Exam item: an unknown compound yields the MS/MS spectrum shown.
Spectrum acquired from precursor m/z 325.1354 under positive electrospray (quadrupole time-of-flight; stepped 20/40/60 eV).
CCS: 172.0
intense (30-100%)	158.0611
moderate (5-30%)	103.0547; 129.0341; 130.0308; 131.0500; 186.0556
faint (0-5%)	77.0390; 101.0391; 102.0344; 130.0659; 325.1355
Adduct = [M+H]+
Neutral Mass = 324.1274
Precursor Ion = C19H18FN2O2+
Diagnostic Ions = 77.0390 = phenyl
Formula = C19H17FN2O2
Smiles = C=C1c2ccccc2C(=O)N1CC(=O)NCCc1cccc(F)c1
